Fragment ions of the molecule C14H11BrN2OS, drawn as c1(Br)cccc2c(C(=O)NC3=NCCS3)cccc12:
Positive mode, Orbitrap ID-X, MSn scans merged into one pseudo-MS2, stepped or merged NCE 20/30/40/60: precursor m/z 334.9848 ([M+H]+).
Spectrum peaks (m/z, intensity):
-----
126.0462 1.00
232.9599 0.88
204.9647 0.46
232.9706 0.24
334.9849 0.08
222.9754 0.06
144.0568 0.05
76.0306 0.04
74.0150 0.04
50.0150 0.02
-----
